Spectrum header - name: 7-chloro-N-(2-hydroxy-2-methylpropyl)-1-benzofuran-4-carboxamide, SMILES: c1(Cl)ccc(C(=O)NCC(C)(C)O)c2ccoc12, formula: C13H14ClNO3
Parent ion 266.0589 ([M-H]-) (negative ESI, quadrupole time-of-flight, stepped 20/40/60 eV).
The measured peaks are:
114.057 24
150.996 630
172.040 29
180.022 126
194.002 58
208.018 396
250.028 92
266.060 999
